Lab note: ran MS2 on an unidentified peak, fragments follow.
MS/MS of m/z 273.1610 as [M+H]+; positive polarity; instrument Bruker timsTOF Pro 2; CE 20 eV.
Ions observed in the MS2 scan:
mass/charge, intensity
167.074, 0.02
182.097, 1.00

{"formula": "C16H20N2O2", "groups": "alcohol, secondary amine, benzene ring, pyridine", "smiles": "Cc1ccc(C(NCC(O)CO)c2ccccn2)cc1"}
